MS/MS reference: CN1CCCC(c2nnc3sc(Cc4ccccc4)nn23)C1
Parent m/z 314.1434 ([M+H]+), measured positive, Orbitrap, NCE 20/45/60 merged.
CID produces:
[58.065] 238 <C3H8N+>,
[84.080] 174 <C5H10N+>,
[91.054] 290 <C7H7+>,
[98.096] 37 <C6H12N+>,
[125.107] 31,
[243.070] 32 <C12H11N4S+>,
[269.086] 34 <C14H13N4S+>,
[271.101] 43 <C14H15N4S+>,
[283.101] 59 <C15H15N4S+>,
[312.128] 28,
[314.143] 999 <C16H20N5S+>
